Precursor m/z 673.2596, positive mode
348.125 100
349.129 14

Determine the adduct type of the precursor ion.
[2M+Na]+
What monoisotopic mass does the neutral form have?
325.1348
MolecularFormula:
C16H23NO4S
Formula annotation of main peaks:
348.125 C16H23NNaO4S+
Instrument:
Bruker timsTOF Pro 2
Which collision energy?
20 eV
Collision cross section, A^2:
254.6
